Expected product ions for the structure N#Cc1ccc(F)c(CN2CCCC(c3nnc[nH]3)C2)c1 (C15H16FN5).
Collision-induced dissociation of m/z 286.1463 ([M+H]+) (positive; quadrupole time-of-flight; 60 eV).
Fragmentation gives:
**5-30%** 108.0271 / 122.0725 / 123.0664 / 151.0987 / 83.0293
**>30%** 134.0405 / 107.0293 / 96.0558
Ion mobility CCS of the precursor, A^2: 169.5
